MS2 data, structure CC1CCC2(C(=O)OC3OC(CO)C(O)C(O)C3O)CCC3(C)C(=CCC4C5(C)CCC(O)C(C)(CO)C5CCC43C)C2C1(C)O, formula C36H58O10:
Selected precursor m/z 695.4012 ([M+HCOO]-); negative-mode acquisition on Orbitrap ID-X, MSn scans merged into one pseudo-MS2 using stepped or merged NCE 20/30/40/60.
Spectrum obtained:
44.998 (0.29) [CHO2-]; 207.050 (0.20) [C7H11O7-]; 279.123 (0.03) [C15H19O5-]; 437.305 (0.06) [C29H41O3-]; 469.331 (0.06) [C30H45O4-]; 487.341 (1.00) [C30H47O5-]; 695.396 (0.05)
